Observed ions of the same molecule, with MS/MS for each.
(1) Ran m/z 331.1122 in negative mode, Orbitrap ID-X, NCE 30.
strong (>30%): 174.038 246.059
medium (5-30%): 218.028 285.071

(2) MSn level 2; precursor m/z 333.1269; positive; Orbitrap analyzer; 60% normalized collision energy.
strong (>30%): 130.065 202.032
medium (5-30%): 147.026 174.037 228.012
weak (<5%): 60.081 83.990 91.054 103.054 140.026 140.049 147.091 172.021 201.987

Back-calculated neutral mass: 332.1195 from 331.1122 as [M-H]-, 332.1196 from 333.1269 as [M+H]+.
{"formula": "C17H20N2O3S", "fragments": "from the [M+H]+ precursor, 228.012 C12H6NO2S+; 202.032 C11H8NOS+; 174.037 C10H8NS+", "smiles": "CCCNC(=O)Nc1cc(-c2ccccc2)sc1C(=O)OCC"}
